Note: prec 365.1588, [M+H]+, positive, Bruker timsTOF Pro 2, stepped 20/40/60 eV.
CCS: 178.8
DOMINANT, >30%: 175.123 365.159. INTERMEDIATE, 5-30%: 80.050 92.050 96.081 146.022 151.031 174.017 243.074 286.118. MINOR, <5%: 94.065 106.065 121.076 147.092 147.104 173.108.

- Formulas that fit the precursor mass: C20H23ClF2N2 (-0.7 ppm), C13H25N4O6P (+1.0 ppm), C18H19F3N4O (+1.2 ppm), C10H26F2N6O2S2 (-3.2 ppm), C13H22F2N6O2S (+6.1 ppm); 82 CHNOPSFCl formulas within 10 ppm
- Molecular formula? C18H19F3N4O
- Main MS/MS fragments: 286.118 C13H15F3N3O+, 243.074 C11H10F3N2O+, 175.123 C11H15N2+, 174.017 C7H3F3NO+, 151.031 C7H4FN2O+, 146.022 C6H3F3N+, 92.050 C6H6N+, 80.050 C5H6N+
- Identify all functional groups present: amide; tertiary amine; pyridine; piperidine; trifluoromethyl
- Annotated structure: O=C(NC1CCN(Cc2ccncc2)CC1)c1cccnc1C(F)(F)F
